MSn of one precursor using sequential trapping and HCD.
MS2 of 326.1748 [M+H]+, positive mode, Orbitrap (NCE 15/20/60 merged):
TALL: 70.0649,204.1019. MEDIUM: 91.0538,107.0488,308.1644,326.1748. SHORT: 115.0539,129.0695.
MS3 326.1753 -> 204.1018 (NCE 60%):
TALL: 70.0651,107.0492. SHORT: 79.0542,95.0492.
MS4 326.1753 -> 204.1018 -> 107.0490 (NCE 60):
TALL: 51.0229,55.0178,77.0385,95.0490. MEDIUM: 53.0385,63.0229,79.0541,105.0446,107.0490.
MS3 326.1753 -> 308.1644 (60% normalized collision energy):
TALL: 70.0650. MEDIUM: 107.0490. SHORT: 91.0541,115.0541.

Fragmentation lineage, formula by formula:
C20H24NO3+ -(C8H10O)-> C12H14NO2+ -(C5H7NO)-> C7H7O+
C20H24NO3+ -(H2O)-> C20H22NO2+
Formula	C20H23NO3
Smiles	c1cc(O)ccc1CC(=O)N1CCCC1CC(O)c1ccccc1
